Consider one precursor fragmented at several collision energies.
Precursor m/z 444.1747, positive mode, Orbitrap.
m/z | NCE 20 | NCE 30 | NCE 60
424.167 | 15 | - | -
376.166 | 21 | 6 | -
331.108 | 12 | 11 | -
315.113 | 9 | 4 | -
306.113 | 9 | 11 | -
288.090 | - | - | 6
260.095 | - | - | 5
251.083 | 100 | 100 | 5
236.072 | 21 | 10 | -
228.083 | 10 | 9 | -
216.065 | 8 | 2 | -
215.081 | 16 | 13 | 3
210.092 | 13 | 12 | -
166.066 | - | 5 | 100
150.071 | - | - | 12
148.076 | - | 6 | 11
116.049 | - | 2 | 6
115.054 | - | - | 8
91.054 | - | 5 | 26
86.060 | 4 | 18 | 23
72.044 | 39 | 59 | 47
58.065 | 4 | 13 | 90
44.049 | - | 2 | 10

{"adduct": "[M+H]+", "fragments": "424.167 C23H23FN3O4+, 376.166 C22H22N3O3+, 331.108 C20H15N2O3+, 228.083 C11H12F2NO2+, 215.081 C12H11N2O2+, 210.092 C11H13FNO2+, 148.076 C9H10NO+, 91.054 C7H7+", "formula": "C23H23F2N3O4", "smiles": "O(CC(=O)N(C)C)c1ccccc1C(F)(F)c1nc(C2(c3cccc(OC)c3)CC2)no1"}
